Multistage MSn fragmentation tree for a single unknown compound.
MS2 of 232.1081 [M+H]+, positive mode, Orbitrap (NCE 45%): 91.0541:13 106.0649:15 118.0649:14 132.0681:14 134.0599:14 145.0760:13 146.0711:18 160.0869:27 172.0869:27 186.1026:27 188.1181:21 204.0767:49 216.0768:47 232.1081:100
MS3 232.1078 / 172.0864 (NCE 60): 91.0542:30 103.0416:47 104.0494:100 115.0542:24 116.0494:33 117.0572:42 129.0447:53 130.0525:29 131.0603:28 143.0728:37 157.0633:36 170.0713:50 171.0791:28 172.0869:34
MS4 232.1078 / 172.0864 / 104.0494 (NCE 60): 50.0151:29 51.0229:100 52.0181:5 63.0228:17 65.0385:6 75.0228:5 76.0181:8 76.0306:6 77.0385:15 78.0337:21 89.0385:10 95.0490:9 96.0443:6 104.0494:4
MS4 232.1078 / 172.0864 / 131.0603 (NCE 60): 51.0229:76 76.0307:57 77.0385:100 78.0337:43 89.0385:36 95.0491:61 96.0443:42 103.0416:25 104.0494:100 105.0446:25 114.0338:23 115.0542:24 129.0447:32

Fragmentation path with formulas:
C12H14N3O2+, minus C2H4O2 gives C10H10N3+, minus C2H3N gives C8H7N2+
FORMULA	C12H13N3O2
SMILES	Cc1nn(C)c2nc(C3CC3)cc(C(=O)O)c12
